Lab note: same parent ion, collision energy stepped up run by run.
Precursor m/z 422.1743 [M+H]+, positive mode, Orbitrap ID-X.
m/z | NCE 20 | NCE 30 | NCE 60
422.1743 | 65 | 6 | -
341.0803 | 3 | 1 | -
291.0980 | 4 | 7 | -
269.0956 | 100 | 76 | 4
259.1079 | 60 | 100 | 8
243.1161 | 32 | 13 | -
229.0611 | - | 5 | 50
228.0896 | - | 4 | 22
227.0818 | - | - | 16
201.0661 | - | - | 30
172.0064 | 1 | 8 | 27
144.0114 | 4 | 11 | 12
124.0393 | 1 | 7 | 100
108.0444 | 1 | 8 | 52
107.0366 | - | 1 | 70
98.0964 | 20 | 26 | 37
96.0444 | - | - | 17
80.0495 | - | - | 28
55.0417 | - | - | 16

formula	C20H27N3O5S
smiles	COc1ccc(OC)c(NC(=O)c2cc(S(=O)(=O)N3CCCC(C)C3)cn2C)c1
